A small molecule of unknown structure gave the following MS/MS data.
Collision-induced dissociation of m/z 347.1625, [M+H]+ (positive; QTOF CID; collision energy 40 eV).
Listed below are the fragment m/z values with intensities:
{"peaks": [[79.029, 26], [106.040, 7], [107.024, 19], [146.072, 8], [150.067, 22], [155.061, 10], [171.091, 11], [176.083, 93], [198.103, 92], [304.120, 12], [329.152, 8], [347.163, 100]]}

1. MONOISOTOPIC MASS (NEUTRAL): 346.1542
2. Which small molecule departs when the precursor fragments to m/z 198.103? C7H7N3O
3. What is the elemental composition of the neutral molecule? C19H18N6O
4. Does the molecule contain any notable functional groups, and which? amide; aniline nitrogen; benzene ring; piperazine; pyrimidine
5. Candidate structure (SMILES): O=C(c1cnccn1)N1CCN(c2ccnc(-c3ccccc3)n2)CC1
